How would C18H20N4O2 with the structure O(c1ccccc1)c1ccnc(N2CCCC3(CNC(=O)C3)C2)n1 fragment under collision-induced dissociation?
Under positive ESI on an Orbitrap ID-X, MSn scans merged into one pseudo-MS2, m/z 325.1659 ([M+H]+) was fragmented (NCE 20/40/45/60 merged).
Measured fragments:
325.166 / 999 C18H21N4O2+, 266.129 / 371 C16H16N3O+, 200.082 / 350 C11H10N3O+, 188.082 / 252 C10H10N3O+, 254.129 / 212 C15H16N3O+, 214.097 / 209 C12H12N3O+, 171.055 / 165 C10H7N2O+, 95.049 / 122 C6H7O+, 70.029 / 70 C3H4NO+, 296.139 / 62 C17H18N3O2+, 226.097 / 60 C13H12N3O+, 77.038 / 53 C6H5+
